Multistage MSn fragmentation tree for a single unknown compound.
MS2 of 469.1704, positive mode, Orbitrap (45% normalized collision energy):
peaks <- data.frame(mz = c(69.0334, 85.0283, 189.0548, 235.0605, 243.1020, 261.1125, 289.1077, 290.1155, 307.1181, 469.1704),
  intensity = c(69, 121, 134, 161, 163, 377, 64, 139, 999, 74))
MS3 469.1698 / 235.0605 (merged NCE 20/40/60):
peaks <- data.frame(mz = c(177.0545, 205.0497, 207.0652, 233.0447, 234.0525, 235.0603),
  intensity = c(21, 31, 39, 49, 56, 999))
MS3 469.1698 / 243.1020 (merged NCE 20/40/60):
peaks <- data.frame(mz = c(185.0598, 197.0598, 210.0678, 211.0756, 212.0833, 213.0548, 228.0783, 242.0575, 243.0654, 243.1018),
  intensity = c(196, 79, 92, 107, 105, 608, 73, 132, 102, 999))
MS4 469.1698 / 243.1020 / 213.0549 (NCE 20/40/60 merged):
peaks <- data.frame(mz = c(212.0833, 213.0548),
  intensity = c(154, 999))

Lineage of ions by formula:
C22H29O11+, minus C10H18O6 gives C12H11O5+
C22H29O11+, minus C7H14O8 gives C15H15O3+, minus C2H6 gives C13H9O3+
{"adduct": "[M+H]+", "formula": "C22H28O11", "class": "1-benzopyrans", "np_class": "Polyketides / Chromanes / Chromones", "smiles": "COc1c2c(cc3oc(COC4OC(CO)C(O)C(O)C4O)cc(=O)c13)OC(C(C)(C)O)C2", "name": "Prim-O-glucosylcimifugin"}
